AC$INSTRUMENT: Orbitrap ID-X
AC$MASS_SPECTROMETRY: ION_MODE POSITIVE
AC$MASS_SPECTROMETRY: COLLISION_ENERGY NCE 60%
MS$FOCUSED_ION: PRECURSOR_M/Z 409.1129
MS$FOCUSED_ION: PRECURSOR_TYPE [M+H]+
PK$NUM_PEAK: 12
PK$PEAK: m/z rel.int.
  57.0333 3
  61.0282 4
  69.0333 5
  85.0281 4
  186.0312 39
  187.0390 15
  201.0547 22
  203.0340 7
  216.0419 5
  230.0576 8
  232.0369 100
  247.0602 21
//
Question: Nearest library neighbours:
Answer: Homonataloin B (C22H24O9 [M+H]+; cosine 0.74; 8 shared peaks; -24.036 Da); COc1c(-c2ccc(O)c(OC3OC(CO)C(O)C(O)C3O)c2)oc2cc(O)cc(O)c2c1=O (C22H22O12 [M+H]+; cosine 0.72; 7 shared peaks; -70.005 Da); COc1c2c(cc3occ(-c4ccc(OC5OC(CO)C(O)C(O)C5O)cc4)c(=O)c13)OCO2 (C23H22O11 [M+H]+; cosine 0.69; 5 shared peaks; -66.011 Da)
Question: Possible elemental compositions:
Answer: C19H20O10 (-0.1 ppm), C19H24Cl2F2O3 (-3.5 ppm), C19H22FN2O3PS (-4.1 ppm), C15H19ClF6N2O2 (+4.2 ppm); 104 CHNOPSFCl formulas within 5 ppm
Question: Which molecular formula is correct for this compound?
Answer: C19H20O10
Question: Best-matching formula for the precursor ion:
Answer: C19H21O10+
Question: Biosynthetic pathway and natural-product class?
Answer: Polyketides; Chromanes; Chromones
Question: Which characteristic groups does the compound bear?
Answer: alcohol; methoxy; glycoside; benzene ring; furan
Question: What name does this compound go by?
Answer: Khelloside
Question: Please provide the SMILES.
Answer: COc1c2ccoc2cc2oc(COC3OC(CO)C(O)C(O)C3O)cc(=O)c12
Question: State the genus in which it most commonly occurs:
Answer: Ammi
